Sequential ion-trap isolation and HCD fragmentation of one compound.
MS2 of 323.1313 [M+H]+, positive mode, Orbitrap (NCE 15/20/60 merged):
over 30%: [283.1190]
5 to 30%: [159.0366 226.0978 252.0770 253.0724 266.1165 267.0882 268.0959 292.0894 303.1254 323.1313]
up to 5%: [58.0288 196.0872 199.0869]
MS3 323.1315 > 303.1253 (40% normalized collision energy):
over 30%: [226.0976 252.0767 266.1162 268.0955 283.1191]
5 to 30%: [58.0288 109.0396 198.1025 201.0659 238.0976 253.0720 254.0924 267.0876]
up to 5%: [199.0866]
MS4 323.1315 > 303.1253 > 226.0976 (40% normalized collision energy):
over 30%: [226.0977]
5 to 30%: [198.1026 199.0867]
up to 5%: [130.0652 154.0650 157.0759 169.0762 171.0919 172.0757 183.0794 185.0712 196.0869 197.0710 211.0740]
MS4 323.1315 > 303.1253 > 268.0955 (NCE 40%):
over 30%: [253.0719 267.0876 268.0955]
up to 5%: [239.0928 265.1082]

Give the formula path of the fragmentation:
C15H17F2N4O2+ -(FH)-> C15H16FN4O2+ -(C2H4FNO)-> C13H12N3O+
C15H17F2N4O2+ -(FH)-> C15H16FN4O2+ -(CH4F)-> C14H12N4O2+
FORMULA	C15H16F2N4O2
SMILES	CNC(=O)c1ccc(C)c(NC(=O)c2cn(C)nc2C(F)F)c1
